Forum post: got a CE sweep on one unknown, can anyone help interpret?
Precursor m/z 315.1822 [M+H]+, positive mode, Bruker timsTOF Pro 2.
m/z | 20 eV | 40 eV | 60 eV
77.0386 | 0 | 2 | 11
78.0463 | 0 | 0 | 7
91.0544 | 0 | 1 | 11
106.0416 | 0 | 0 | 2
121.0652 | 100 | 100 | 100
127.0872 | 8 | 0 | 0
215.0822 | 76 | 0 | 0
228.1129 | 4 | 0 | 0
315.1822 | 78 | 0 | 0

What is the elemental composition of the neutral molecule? C17H22N4O2. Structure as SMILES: COc1ccc(Cn2cc(C(=O)N3CCC(CN)C3)cn2)cc1. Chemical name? 1-(1-{1-[(4-methoxyphenyl)methyl]-1H-pyrazole-4-carbonyl}pyrrolidin-3-yl)methanamine.
